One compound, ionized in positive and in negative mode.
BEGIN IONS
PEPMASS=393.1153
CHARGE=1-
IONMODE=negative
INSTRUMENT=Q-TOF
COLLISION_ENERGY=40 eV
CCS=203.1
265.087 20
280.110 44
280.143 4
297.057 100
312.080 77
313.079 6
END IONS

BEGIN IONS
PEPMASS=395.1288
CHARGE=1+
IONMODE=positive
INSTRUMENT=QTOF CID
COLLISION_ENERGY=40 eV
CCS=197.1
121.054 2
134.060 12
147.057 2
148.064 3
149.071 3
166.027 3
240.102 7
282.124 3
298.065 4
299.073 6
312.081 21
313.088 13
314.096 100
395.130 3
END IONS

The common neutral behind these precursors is 394.1226 from 393.1153 as [M-H]-; 394.1215 from 395.1288 as [M+H]+.
{"formula": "C19H18N6O2S", "fragments": "from the [M+H]+ precursor, 314.096 C16H16N3O2S+; 312.081 C16H14N3O2S+; 298.065 C15H12N3O2S+; 282.124 C16H16N3O2+", "smiles": "c1(CSc2nnc(-c3ccc(OC)cc3)n2-c2ccc(OC)cc2)c[nH]nn1"}
